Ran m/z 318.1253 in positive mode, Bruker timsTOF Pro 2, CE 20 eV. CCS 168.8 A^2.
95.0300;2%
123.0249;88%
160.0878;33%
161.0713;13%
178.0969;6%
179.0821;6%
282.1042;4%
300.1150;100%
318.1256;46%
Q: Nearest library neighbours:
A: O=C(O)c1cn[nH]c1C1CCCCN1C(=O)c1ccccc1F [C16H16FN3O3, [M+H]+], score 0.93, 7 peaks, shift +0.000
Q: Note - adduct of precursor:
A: [M+H]+
Q: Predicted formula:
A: C16H16FN3O3
Q: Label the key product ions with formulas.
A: 300.1150 C16H15FN3O2+; 161.0713 C9H9N2O+; 123.0249 C7H4FO+
Q: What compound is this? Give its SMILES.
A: O=C(O)c1cn[nH]c1C1CCCCN1C(=O)c1cccc(F)c1
Q: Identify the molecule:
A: 5-[1-(3-fluorobenzoyl)piperidin-2-yl]-1H-pyrazole-4-carboxylic acid
